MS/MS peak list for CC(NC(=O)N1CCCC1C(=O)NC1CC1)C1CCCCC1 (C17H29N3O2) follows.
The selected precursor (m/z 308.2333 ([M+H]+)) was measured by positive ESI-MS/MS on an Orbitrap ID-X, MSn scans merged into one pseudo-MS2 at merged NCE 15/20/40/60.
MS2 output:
308.2332	23	C17H30N3O2+
251.1754	69	C14H23N2O2+
223.1805	21	C13H23N2O+
155.1177	844	C8H15N2O+
70.0650	999	C4H8N+
